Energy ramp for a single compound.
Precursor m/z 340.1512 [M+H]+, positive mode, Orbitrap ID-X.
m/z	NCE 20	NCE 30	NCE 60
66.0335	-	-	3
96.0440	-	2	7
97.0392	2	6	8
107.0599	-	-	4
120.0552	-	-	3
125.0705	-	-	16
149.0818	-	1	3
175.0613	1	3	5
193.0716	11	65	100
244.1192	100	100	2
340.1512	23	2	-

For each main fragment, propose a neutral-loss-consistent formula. 244.1192 C12H14N5O+; 125.0705 C6H9N2O+. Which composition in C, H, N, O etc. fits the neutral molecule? C16H17N7O2. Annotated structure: Cc1cc(C)n2nc(C(=O)N3CCC(Oc4ncccn4)C3)nc2n1.
